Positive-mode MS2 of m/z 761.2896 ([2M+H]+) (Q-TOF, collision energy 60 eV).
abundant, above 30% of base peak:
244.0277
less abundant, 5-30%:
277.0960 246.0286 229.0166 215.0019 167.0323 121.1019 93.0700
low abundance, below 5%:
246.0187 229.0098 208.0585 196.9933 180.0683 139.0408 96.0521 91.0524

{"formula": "C18H24N2O5S", "fragments": "244.0277 C9H10NO5S+; 229.0166 C9H9O5S+; 121.1019 C9H13+; 93.0700 C7H9+; 91.0524 C7H7+", "smiles": "COc1ccc(S(N)(=O)=O)c(OC)c1C(=O)N1CC2(CCC2)C1C1CC1"}
